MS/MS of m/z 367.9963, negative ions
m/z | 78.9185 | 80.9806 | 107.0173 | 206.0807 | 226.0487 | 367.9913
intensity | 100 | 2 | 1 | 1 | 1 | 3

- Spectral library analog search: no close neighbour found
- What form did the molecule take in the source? [M-H]-
- Provide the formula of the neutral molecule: C15H16BrNO3S
- Any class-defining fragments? 78.9185 = bromide
- Common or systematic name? 5-bromo-N-[(4-ethoxy-3-methoxyphenyl)methyl]thiophene-3-carboxamide
- Please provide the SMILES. CCOc1ccc(CNC(=O)c2csc(Br)c2)cc1OC
- Which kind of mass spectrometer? Bruker timsTOF Pro 2
- Energy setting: stepped 20/40/60 eV
- CCS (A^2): 183.6
